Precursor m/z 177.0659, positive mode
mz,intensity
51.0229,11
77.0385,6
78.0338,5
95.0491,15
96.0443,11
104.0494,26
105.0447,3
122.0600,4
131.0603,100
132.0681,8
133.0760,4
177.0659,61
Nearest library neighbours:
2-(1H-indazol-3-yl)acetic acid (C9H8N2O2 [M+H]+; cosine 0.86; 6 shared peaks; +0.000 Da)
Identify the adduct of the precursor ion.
[M+H]+
Formula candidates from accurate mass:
C9H8N2O2 (+0.3 ppm)
MolecularFormula:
C9H8N2O2
Which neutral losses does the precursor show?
CO2 (carbon dioxide) to 133.0760; CH2O2 (formic acid (or H2O + CO)) to 131.0603
Which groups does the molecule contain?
carboxylic acid; pyridine
Structure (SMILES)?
O=C(O)Cc1c[nH]c2ncccc12
MS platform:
Orbitrap ID-X, MSn scans merged into one pseudo-MS2
Collision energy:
NCE 20/40/45/60 merged
